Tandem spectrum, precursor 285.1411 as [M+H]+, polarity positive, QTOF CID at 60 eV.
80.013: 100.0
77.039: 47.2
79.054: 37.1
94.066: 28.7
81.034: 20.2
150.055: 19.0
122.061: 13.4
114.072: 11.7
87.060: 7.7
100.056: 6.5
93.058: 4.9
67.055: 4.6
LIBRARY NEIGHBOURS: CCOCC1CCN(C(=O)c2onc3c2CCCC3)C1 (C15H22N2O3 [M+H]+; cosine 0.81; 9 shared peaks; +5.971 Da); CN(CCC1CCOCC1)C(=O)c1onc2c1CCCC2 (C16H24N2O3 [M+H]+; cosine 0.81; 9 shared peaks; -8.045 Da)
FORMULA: C14H18F2N2O2
FRAGMENTS: 150.055 C8H8NO2+, 114.072 C6H9FN+, 100.056 C5H7FN+, 93.058 C6H7N+, 87.060 C5H8F+, 80.013 C4H2NO+, 79.054 C6H7+, 67.055 C5H7+
SMILES: CC1CN(C(=O)c2onc3c2CCCC3)CCC1(F)F
NAME: 3-(4,4-difluoro-3-methylpiperidine-1-carbonyl)-4,5,6,7-tetrahydro-2,1-benzoxazole
